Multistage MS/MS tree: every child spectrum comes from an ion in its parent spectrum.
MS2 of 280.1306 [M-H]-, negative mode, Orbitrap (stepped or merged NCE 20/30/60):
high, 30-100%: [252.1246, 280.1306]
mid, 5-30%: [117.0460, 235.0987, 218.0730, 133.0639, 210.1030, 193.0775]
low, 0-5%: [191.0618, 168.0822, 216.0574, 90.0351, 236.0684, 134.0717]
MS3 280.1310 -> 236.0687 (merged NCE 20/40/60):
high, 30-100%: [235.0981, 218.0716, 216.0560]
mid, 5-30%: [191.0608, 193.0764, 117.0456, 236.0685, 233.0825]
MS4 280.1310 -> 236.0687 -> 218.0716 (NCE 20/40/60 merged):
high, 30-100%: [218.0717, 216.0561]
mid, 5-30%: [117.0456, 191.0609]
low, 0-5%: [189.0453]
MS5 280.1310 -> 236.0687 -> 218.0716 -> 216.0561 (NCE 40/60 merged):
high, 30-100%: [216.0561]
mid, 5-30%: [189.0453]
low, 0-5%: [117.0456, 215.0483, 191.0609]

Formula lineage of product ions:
C14H14N7- -(C3H8)-> C11H6N7-
Give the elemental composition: C14H15N7. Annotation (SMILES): N=C(N)c1ccc(N=NNc2ccc(C(=N)N)cc2)cc1. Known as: Diminazene.
